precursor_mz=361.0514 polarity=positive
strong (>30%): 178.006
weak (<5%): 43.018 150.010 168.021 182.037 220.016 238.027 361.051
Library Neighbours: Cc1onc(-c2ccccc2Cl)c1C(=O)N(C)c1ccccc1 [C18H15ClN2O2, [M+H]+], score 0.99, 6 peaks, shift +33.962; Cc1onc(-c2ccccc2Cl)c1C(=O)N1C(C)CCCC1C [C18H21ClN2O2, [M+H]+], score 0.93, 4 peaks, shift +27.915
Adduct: [M+H]+
Neutral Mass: 360.0432
Formula: C18H14Cl2N2O2
Class: Anilides
Groups: amide; benzene ring; aryl chloride
Smiles: Cc1onc(-c2ccccc2Cl)c1C(=O)N(C)c1ccc(Cl)cc1
Name: TGR5 Receptor Agonist
Instrument: Orbitrap ID-X
Collision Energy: NCE 30%
